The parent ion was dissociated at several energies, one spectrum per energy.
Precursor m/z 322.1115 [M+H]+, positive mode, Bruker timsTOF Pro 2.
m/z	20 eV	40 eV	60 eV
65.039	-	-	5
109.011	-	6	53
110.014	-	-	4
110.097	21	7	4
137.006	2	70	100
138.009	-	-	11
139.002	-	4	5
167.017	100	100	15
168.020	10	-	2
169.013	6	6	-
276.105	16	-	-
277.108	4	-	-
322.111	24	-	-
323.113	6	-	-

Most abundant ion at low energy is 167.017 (C8H7O2S+); at high energy it is 137.006 (C7H5OS+).
What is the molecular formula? C16H19NO4S. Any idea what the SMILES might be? O=C(O)C1C2CCCC2CN1C(=O)c1cc2c(s1)CCOC2. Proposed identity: 2-{4H,6H,7H-thieno[3,2-c]pyran-2-carbonyl}-octahydrocyclopenta[c]pyrrole-1-carboxylic acid.
